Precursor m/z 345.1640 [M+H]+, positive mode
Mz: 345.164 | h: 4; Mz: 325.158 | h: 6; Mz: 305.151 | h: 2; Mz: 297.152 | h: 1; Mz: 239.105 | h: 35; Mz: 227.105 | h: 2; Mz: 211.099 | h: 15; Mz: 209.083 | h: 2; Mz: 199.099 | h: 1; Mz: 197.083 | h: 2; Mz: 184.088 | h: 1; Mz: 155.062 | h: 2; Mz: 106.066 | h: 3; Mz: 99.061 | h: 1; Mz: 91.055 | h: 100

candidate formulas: C19H21F5 (+1.1 ppm), C17H18F2N6 (+1.8 ppm), C14H25ClN6S (+5.0 ppm), C14H24F4N2OS (+6.3 ppm), C15H28Cl2F2N2 (-8.8 ppm); 63 CHNOPSFCl formulas within 10 ppm
formula: C17H18F2N6
fragments: 325.158 C17H18FN6+; 239.105 C12H11N6+; 91.055 C7H7+
rdbe: 11
smiles: FC1(F)CCCC1CNc1ncnc2c1nnn2Cc1ccccc1
instrument: Bruker timsTOF Pro 2
collision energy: 40 eV
ccs: 180.6
